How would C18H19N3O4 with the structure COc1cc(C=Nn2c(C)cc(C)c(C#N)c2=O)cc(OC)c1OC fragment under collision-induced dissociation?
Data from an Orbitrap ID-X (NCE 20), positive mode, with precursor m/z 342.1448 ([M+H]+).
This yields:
m/z;Relative intensity;Ion
139.0753;4;C8H11O2+
149.0708;66;C8H9N2O+
152.0466;3;C8H8O3+
156.0414;2;
167.0703;21;C9H11O3+
185.0808;21;
194.0811;100;C10H12NO3+
342.1441;10;C18H20N3O4+
